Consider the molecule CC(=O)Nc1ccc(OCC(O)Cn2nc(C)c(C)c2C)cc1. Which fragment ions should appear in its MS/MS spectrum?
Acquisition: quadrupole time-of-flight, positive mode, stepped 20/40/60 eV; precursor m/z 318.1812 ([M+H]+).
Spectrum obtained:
strong (>30%): 123.093 [C7H11N2+] 318.182 [C17H24N3O3+]
medium (5-30%): 111.093 [C6H11N2+] 151.124 [C9H15N2+] 167.119 [C9H15N2O+]
weak (<5%): 149.108 [C9H13N2+]
Collision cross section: 173.4
